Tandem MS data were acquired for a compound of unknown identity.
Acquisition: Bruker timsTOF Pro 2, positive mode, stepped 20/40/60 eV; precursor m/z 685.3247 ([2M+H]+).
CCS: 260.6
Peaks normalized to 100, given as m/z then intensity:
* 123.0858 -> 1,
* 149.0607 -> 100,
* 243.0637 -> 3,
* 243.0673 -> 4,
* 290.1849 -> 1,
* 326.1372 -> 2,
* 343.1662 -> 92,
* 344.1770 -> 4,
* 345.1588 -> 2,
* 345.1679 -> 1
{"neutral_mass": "342.1580", "formula": "C19H22N2O4", "rdbe": "10", "smiles": "O=C(c1ccoc1)N1CCC(NCc2cccc3c2OCCO3)CC1"}
